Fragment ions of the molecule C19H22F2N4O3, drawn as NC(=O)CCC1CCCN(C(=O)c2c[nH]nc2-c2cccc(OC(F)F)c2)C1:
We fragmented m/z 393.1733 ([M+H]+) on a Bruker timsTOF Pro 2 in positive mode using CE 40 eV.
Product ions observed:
96.081/8 140.108/19 157.135/34 169.041/4 187.051/11
189.048/4 237.048/100
CCS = 186.9
